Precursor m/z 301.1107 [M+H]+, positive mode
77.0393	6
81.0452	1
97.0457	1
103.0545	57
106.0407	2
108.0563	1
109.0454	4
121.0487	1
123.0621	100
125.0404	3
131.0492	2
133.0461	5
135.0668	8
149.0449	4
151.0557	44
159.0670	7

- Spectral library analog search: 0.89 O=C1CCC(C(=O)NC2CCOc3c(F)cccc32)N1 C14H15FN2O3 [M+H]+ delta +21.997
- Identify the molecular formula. C15H13FN4O2
- Interpreted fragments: 159.0670 C8H7N4+; 151.0557 C9H8FO+; 135.0668 C6H7N4+; 133.0461 C9H6F+; 123.0621 C8H8F+; 109.0454 C7H6F+; 103.0545 C8H7+
- Fingerprint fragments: 109.0454 = fluorobenzyl
- What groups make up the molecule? amide, nitrile, benzene ring, pyrazole, aryl fluoride
- Best-matching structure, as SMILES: Cc1n[nH]c(NC(=O)C2COc3ccc(F)cc3C2)c1C#N
- What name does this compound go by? N-(4-cyano-3-methyl-1H-pyrazol-5-yl)-6-fluoro-3,4-dihydro-2H-1-benzopyran-3-carboxamide
- Which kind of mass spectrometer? Bruker timsTOF Pro 2
- Energy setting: 40 eV
